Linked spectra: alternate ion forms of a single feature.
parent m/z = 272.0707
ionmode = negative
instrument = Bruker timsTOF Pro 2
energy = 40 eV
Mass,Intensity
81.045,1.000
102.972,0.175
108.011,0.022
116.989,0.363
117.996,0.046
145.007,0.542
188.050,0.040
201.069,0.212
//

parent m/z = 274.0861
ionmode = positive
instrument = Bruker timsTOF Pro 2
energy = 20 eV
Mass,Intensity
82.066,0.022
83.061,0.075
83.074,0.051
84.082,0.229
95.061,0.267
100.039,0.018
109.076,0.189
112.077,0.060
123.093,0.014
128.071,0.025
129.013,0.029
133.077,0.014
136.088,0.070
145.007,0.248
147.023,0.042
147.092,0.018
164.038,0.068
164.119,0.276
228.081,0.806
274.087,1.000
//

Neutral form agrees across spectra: 273.0780 from 272.0707 as [M-H]-, 273.0788 from 274.0861 as [M+H]+.
Suggest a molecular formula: C10H15N3O4S
Fragment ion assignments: from the [M+H]+ precursor, 228.081 C9H14N3O2S+, 164.038 C5H10NO3S+, 145.007 C4H5N2O2S+, 84.082 C5H10N+, 83.061 C4H7N2+
Proposed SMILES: CCN(C1(C(=O)O)CC1)S(=O)(=O)c1cnn(C)c1
